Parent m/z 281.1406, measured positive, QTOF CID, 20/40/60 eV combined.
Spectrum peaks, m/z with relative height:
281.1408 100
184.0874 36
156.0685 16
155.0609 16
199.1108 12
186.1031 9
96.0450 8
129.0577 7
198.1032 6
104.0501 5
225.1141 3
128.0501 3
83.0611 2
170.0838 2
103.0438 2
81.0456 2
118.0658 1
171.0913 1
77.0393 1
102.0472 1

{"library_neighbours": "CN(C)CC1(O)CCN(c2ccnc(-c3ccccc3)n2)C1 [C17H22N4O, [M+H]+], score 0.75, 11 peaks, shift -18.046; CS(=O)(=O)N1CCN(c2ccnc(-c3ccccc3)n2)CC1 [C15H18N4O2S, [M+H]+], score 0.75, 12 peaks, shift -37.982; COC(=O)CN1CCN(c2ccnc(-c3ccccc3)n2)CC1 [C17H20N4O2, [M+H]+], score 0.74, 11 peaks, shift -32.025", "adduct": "[M+H]+", "candidate_formulas": "C13H25FOS2 (+0.8 ppm), C16H16N4O (+3.3 ppm), C13H20N4OS (-8.8 ppm), C13H22F2O2S (+8.8 ppm), C14H26Cl2O (-9.8 ppm); 21 CHNOPSFCl formulas within 10 ppm", "formula": "C16H16N4O", "groups": "benzene ring; pyrimidine", "smiles": "Cc1cc(CN(C)c2ccnc(-c3ccccc3)n2)no1"}
